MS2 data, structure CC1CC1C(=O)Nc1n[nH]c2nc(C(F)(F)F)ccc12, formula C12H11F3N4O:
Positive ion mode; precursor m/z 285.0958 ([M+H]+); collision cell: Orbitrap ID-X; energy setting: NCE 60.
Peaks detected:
Peak: 55.018, Intensity: 0.09;
Peak: 55.054, Intensity: 1.00;
Peak: 83.049, Intensity: 0.60;
Peak: 151.061, Intensity: 0.05;
Peak: 163.041, Intensity: 0.24;
Peak: 183.048, Intensity: 0.24;
Peak: 201.058, Intensity: 0.79;
Peak: 203.054, Intensity: 0.35
